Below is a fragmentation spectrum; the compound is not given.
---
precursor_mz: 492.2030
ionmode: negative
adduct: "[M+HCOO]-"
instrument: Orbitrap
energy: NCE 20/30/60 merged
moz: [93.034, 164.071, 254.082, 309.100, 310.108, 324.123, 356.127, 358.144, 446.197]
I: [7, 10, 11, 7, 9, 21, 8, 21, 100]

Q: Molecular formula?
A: C27H29NO5
Q: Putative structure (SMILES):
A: CCOc1ccc(C2C(C(=O)OC)=C(C)NC3=C2C(=O)CC(c2ccc(OC)cc2)C3)cc1
